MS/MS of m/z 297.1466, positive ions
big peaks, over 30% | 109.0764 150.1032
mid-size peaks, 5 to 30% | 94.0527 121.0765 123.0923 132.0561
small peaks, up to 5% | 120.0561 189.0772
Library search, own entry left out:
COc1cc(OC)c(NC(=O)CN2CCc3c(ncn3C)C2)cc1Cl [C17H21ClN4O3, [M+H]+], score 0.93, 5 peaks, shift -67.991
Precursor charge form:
[M+H]+
Predicted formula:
C15H16N6O
Which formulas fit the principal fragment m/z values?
150.1032 C8H12N3+, 132.0561 C7H6N3+, 123.0923 C7H11N2+, 121.0765 C7H9N2+, 120.0561 C6H6N3+, 109.0764 C6H9N2+, 94.0527 C5H6N2+
Write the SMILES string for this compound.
c1ncccc1-c1noc(CN2CCc3c(ncn3C)C2)n1
Which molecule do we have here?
3-[5-({1-methyl-1H,4H,5H,6H,7H-imidazo[4,5-c]pyridin-5-yl}methyl)-1,2,4-oxadiazol-3-yl]pyridine
MS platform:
Bruker timsTOF Pro 2
Which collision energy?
40 eV
CCS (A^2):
164.7
